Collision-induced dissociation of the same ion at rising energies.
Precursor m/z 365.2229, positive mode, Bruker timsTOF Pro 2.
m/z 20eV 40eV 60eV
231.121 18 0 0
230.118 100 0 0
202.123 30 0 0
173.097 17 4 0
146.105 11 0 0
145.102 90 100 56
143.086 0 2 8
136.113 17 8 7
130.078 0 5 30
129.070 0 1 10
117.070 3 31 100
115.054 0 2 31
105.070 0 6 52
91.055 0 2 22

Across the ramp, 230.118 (C14H16NO2+) is the base peak at the low end and 117.070 (C9H9+) at the high end.
Adduct: [M+H]+
Fragments: 230.118 C14H16NO2+, 202.123 C13H16NO+, 173.097 C12H13O+, 145.102 C11H13+, 136.113 C9H14N+, 130.078 C10H10+, 129.070 C10H9+, 117.070 C9H9+
Formula: C23H28N2O2
Name: 2-{[1-(3-methylphenyl)cyclobutyl]formamido}-N-(2,4,6-trimethylphenyl)acetamide
Smiles: Cc1cccc(C2(C(=O)NCC(=O)Nc3c(C)cc(C)cc3C)CCC2)c1
